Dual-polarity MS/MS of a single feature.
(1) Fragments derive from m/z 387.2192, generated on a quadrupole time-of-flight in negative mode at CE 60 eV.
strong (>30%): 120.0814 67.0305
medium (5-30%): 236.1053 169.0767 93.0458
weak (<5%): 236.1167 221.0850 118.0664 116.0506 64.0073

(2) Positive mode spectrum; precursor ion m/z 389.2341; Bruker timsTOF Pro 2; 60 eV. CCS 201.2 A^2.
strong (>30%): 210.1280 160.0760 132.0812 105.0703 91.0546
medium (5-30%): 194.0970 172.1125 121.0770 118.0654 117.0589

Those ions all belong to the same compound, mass 388.2265 from 387.2192 as [M-H]-, 388.2268 from 389.2341 as [M+H]+.
Formula	C24H28N4O
Fragments	from the [M+H]+ precursor, 210.1280 C15H16N+, 160.0760 C10H10NO+, 132.0812 C9H10N+, 105.0703 C8H9+, 91.0546 C7H7+
Name	N-(3,5-dimethylphenyl)-2-phenyl-2-[4-(1H-pyrazol-1-yl)piperidin-1-yl]acetamide
Smiles	Cc1cc(C)cc(NC(=O)C(c2ccccc2)N2CCC(n3cccn3)CC2)c1
